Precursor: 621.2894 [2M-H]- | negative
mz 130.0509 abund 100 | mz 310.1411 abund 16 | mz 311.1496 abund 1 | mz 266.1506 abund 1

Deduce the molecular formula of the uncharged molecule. C14H21N3O5
What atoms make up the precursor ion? C28H41N6O10-
Peak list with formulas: 310.1411 C14H20N3O5-, 130.0509 C5H8NO3-
SMILES: CC(C)(C)c1noc(CCC(=O)N2CCOC(C(=O)O)C2)n1
MS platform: Bruker timsTOF Pro 2
CE: 60 eV
Collision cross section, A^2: 248.6
